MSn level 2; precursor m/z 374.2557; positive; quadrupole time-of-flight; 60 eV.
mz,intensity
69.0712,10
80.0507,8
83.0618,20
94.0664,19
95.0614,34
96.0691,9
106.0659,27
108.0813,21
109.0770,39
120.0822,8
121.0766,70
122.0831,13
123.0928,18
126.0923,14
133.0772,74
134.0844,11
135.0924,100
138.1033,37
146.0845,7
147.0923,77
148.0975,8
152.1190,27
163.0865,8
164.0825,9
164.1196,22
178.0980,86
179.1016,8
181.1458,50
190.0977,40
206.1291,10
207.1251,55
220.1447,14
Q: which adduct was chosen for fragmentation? [M+H]+
Elemental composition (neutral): C20H31N5O2
Annotated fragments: 178.0980 C9H12N3O+; 147.0923 C9H11N2+; 135.0924 C8H11N2+; 133.0772 C8H9N2+; 121.0766 C7H9N2+
Sum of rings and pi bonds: 8
Translate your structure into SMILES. CN(C(=O)N1CC(CNC(=O)C2CC2)C(c2cncn2C)C1)C1CCCC1
